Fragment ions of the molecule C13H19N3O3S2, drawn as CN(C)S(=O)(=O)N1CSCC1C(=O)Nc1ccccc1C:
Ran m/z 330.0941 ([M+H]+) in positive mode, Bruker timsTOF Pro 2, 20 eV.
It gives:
x 285.0368; height 100; label C11H13N2O3S2+ | x 195.0264; height 14 | x 88.0216; height 9; label C3H6NS+ | x 257.0421; height 7; label C10H13N2O2S2+ | x 170.0276; height 5
x 120.0812; height 5; label C8H10N+ | x 118.0656; height 4; label C8H8N+
